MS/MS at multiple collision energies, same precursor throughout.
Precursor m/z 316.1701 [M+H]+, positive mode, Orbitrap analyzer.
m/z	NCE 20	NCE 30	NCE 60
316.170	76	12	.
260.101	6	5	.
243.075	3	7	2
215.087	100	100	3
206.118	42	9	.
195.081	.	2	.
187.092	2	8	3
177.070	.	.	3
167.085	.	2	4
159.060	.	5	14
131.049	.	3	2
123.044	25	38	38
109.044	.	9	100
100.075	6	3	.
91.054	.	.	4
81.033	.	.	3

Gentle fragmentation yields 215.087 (C14H12FO+) as the main ion, while stronger fragmentation makes 109.044 (C7H6F+) the main ion.
fragments	215.087 C14H12FO+; 206.118 C12H16NO2+; 109.044 C7H6F+
formula	C19H22FNO2
smiles	Fc1ccccc1COc1cccc(CNCC2CCCO2)c1
